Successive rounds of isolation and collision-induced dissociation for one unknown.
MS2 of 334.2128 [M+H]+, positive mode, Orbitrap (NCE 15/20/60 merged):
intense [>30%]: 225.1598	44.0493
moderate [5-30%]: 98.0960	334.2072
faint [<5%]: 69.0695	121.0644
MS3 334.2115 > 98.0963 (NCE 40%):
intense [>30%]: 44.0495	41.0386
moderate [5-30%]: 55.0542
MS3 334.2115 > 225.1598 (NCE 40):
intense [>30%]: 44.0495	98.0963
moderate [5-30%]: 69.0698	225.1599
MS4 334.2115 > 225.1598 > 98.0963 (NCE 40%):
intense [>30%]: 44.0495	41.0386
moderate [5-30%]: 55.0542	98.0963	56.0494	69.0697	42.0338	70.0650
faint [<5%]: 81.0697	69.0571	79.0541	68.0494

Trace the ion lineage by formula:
C18H28N3O3+ -(C12H16N2O3)-> C6H12N+
C18H28N3O3+ -(C6H7NO)-> C12H21N2O2+ -(C6H9NO2)-> C6H12N+
Q: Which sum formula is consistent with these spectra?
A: C18H27N3O3
Q: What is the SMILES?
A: Cc1cc(OCC2CCCN(C(=O)NC3CCOCC3)C2)ccn1
